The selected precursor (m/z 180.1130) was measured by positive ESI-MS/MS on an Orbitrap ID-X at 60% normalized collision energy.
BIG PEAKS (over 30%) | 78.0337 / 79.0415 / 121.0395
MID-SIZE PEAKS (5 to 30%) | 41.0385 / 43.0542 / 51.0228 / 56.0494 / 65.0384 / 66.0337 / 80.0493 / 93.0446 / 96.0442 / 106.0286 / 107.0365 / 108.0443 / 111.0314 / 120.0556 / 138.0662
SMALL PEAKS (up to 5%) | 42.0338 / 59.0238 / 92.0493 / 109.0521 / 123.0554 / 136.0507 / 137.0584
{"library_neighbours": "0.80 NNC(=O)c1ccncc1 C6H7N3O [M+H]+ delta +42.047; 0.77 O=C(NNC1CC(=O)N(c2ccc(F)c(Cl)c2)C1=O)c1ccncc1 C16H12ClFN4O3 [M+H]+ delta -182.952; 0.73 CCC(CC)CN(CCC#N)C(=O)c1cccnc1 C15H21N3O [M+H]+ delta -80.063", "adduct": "[M+H]+", "neutral_mass": "179.1059", "formula": "C9H13N3O", "fragments": "121.0395 C6H5N2O+; 79.0415 C5H5N+; 78.0337 C5H4N+", "class": "Pyridines and derivatives / Pyridinecarboxylic acids and derivatives", "groups": "amide, pyridine", "name": "iproniazid", "smiles": "CC(C)NNC(=O)c1ccncc1"}
